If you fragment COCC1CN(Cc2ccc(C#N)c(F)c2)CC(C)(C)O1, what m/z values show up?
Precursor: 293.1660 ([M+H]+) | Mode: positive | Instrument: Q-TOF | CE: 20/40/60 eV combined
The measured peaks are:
293.1668 100 C16H22FN2O2+
134.0405 88 C8H5FN+
159.1260 54 C8H17NO2+
84.0814 48 C5H10N+
107.0297 32 C7H4F+
163.0672 15 C9H8FN2+
219.1298 13 C13H16FN2+
221.1092 7 C12H14FN2O+
217.1146 4 C13H14FN2+
237.1043 3 C12H14FN2O2+
205.1140 2 C12H14FN2+
Ion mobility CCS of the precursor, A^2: 175.0
